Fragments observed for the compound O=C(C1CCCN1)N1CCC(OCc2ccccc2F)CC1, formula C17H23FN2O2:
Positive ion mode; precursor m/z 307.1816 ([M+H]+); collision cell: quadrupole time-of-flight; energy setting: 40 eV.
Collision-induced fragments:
S, over 30%: 70.065; 84.081 | M, 5 to 30%: 109.045; 210.130
